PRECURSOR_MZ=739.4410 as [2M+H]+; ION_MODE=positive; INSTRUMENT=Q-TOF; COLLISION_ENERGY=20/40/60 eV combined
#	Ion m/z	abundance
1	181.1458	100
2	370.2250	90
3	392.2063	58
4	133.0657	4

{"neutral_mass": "369.2165", "formula": "C20H27N5O2", "groups": "amide; benzene ring; piperidine", "smiles": "CCn1cnnc1C1CCN(C(=O)CNC(=O)c2cc(C)cc(C)c2)CC1", "name": "N-{2-[4-(4-ethyl-4H-1,2,4-triazol-3-yl)piperidin-1-yl]-2-oxoethyl}-3,5-dimethylbenzamide"}
